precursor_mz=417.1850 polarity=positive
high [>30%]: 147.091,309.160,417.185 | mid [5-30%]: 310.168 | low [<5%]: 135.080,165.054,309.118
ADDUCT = [M+H]+
NEUTRAL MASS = 416.1770
CANDIDATE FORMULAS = C17H23F3N6O3 (-1.6 ppm), C22H28N2O4S (+1.8 ppm), C12H29FN8O3S2 (-2.6 ppm); 72 CHNOPSFCl formulas within 5 ppm
FORMULA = C22H28N2O4S
FRAGMENTS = 310.168 C19H22N2O2+, 309.160 C19H21N2O2+, 147.091 C9H11N2+
SMILES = CCCS(=O)(=O)N1CCCc2cc(NC(=O)Cc3ccc(OCC)cc3)ccc21
NAME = 2-(4-ethoxyphenyl)-N-[1-(propane-1-sulfonyl)-1,2,3,4-tetrahydroquinolin-6-yl]acetamide
INSTRUMENT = Orbitrap ID-X
COLLISION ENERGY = NCE 20
